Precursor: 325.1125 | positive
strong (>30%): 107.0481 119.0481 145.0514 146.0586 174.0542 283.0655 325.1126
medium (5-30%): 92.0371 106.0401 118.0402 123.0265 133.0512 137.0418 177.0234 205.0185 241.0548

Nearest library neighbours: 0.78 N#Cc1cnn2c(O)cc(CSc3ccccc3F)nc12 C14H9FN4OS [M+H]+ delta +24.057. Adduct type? [M+H]+. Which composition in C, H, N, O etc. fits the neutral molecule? C17H16N4OS. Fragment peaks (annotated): 283.0655 C14H11N4OS+; 205.0185 C8H5N4OS+; 174.0542 C8H6N4O+; 145.0514 C7H5N4+; 106.0401 C5H4N3+. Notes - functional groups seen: nitrile; thioether; benzene ring; pyrazole; pyrimidine. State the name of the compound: 7-hydroxy-5-({[4-(propan-2-yl)phenyl]sulfanyl}methyl)pyrazolo[1,5-a]pyrimidine-3-carbonitrile. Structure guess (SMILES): CC(C)c1ccc(SCc2cc(O)n3ncc(C#N)c3n2)cc1. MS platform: Bruker timsTOF Pro 2. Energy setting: 20/40/60 eV combined. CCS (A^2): 176.9.
